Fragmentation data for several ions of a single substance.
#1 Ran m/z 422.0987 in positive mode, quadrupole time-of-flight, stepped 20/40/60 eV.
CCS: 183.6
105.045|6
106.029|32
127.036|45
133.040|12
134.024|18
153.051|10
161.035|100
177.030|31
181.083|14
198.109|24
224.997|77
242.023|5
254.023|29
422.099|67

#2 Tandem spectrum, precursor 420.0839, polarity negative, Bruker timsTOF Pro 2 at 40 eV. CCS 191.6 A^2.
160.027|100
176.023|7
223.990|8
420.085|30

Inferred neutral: 421.0914 from 422.0987 as [M+H]+, 421.0912 from 420.0839 as [M-H]-
1. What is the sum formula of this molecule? C19H17F2N3O4S
2. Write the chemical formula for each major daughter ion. from the [M-H]- precursor, 160.027 C8H4N2O2-
3. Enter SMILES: O=c1[nH]c(=O)c2cc(S(=O)(=O)N3CCCCC3c3ccc(F)cc3F)ccc2[nH]1
4. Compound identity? 6-{[2-(2,4-difluorophenyl)piperidin-1-yl]sulfonyl}-1,2,3,4-tetrahydroquinazoline-2,4-dione
